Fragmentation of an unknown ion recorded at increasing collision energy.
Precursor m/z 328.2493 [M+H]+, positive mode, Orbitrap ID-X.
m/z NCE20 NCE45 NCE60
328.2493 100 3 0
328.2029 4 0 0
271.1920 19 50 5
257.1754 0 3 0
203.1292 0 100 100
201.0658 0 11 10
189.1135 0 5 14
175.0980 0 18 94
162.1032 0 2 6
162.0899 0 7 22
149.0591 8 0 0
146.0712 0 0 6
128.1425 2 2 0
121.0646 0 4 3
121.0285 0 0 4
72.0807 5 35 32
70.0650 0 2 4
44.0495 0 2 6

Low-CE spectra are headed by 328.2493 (C19H30N5+); high-CE spectra are headed by 203.1292 (C11H15N4+).
Q: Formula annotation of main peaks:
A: 271.1920 C16H23N4+; 203.1292 C11H15N4+; 189.1135 C10H13N4+; 175.0980 C9H11N4+; 162.0899 C8H10N4+; 72.0807 C4H10N+
Q: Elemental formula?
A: C19H29N5
Q: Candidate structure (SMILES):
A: Cc1c(C)n(C2CCCC2)c2ncnc(N3CCCN(C)CC3)c12
